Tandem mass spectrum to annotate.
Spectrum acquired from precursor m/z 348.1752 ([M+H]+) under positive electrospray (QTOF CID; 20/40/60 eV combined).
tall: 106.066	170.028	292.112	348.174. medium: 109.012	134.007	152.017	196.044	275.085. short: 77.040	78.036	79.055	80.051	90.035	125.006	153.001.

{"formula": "C18H25N3O2S", "smiles": "CC(NCc1ccccc1S(=O)(=O)NC(C)(C)C)c1ccncc1", "name": "N-tert-butyl-2-({[1-(pyridin-4-yl)ethyl]amino}methyl)benzene-1-sulfonamide"}
